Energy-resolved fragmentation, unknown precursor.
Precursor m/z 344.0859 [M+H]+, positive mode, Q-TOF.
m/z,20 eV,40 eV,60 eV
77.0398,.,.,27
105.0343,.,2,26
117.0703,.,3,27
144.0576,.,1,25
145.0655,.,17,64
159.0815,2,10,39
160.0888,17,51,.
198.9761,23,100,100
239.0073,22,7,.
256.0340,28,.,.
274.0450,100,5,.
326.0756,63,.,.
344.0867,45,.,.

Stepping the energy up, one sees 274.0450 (C11H17BrNO2+) lose its lead to 198.9761 (C8H8BrO+).
Based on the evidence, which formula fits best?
C15H22BrNO3
Q: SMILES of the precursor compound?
CCCC(=O)NCC(CO)Cc1ccc(OC)c(Br)c1
